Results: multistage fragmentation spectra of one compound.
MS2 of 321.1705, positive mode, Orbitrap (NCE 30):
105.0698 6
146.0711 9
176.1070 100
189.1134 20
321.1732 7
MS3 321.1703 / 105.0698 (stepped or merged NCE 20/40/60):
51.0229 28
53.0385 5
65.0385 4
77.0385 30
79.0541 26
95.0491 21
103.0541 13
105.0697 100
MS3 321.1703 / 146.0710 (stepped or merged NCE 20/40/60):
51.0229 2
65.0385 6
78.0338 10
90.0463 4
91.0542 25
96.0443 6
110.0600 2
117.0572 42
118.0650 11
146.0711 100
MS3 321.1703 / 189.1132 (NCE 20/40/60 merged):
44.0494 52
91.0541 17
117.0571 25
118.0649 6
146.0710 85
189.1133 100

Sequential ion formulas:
C19H21N4O+, minus C11H12N4O gives C8H9+
C19H21N4O+, minus C11H13NO gives C8H8N3+
C19H21N4O+, minus C9H8O gives C10H13N4+
Question: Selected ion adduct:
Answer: [M+H]+
Question: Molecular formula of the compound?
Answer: C19H20N4O
Question: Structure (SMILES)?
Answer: Cc1cccc(CC(=O)NCCn2ccc(-c3ccccn3)n2)c1
